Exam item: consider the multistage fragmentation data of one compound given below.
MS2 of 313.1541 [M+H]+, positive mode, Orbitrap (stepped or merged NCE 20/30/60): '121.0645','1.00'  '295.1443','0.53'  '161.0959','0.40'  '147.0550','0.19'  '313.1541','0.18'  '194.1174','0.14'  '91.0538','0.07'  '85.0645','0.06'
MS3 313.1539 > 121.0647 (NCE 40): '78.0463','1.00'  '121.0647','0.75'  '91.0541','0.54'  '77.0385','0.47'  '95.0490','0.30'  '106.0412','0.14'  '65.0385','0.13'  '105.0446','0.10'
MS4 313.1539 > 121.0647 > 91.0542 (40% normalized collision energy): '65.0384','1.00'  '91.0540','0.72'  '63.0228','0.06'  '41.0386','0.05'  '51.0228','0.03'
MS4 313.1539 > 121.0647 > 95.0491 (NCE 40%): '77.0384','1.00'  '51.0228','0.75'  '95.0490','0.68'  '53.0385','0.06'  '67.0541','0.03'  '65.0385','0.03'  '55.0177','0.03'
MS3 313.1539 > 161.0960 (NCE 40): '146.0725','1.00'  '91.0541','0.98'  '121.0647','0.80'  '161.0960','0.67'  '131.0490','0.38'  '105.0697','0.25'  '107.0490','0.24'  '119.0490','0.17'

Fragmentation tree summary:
C18H21N2O3+ -(C10H12N2O2)-> C8H9O+ -(CH2O)-> C7H7+
C18H21N2O3+ -(C10H12N2O2)-> C8H9O+ -(C2H2)-> C6H7O+
C18H21N2O3+ -(C7H8N2O2)-> C11H13O+
Q: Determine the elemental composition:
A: C18H20N2O3
Q: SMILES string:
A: COc1ccc(CC(C)(O)CNc2nc3ccccc3o2)cc1
